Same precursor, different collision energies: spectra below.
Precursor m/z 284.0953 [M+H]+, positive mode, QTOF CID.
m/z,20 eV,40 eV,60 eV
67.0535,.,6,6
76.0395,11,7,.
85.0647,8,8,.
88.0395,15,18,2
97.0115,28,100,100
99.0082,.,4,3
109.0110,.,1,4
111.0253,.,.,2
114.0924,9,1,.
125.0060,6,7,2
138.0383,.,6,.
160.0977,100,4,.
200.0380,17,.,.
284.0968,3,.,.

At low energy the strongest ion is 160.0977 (C7H14NO3+), but at high energy 97.0115 (C5H5S+) outgrows it.
{"fragments": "200.0380 C8H10NO3S+, 160.0977 C7H14NO3+, 97.0115 C5H5S+, 88.0395 C3H6NO2+, 76.0395 C2H6NO2+", "formula": "C13H17NO4S", "smiles": "O=C(O)CN(C(=O)Cc1cccs1)C1CCOCC1"}
